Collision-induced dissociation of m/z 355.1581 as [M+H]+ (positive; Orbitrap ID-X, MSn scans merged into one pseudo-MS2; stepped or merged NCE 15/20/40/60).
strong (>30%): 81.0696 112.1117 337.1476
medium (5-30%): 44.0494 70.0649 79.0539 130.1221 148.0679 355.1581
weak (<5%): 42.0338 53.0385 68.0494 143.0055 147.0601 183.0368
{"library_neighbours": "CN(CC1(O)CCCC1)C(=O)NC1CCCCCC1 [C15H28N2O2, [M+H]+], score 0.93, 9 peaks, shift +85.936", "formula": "C18H24ClFN2O2", "precursor_ion": "C18H25ClFN2O2+", "smiles": "CN(CC1(O)CCCC1)C(=O)NC1CC(c2ccc(F)c(Cl)c2)C1", "name": "3-[3-(3-chloro-4-fluorophenyl)cyclobutyl]-1-[(1-hydroxycyclopentyl)methyl]-1-methylurea"}
